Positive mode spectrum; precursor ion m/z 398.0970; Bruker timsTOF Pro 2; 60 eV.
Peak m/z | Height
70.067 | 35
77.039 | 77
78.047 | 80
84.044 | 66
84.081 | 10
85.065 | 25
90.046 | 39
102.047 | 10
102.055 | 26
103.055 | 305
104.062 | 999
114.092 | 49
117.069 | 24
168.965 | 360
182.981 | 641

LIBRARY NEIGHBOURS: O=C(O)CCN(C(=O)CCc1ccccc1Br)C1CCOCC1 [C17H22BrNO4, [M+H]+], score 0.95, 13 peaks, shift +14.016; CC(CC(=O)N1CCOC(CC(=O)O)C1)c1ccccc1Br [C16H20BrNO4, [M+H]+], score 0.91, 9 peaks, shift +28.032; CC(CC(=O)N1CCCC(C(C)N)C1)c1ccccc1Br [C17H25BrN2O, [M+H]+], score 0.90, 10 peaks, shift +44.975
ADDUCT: [M+H]+
FORMULA: C18H24BrNO4
DIAGNOSTIC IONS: 77.039 = phenyl
RDBE: 7
GROUPS: carboxylic acid, amide, benzene ring, aryl bromide
SMILES: C(C)(CC(=O)N(CCC(=O)O)C1CCOCC1)c1ccccc1Br
